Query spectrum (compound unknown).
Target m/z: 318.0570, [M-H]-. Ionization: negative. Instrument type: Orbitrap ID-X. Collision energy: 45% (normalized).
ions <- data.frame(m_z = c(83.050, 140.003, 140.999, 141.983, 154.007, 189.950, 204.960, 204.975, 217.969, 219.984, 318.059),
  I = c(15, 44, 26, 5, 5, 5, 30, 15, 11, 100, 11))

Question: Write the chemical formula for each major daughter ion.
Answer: 219.984 C7H7ClNO3S-; 217.969 C7H5ClNO3S-; 83.050 C5H7O-
Question: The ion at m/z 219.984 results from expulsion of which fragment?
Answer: C6H10O
Question: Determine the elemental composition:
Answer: C13H18ClNO4S
Question: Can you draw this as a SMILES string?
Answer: COc1ccc(S(=O)(=O)NCCC(O)C2CC2)cc1Cl
